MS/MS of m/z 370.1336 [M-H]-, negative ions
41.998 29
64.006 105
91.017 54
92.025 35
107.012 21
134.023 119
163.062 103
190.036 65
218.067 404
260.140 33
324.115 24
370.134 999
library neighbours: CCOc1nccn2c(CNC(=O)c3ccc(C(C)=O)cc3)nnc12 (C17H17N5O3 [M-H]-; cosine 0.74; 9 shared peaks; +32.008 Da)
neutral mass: 371.1416
formula: C18H21N5O2S
fragments: 218.067 C9H8N5O2-; 190.036 C7H4N5O2-; 163.062 C7H7N4O-; 134.023 C5H2N4O-
smiles: CCOc1nccn2c(CNC(=O)C3(c4cccs4)CCCC3)nnc12
instrument: Orbitrap ID-X
collision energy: stepped or merged NCE 20/30/60
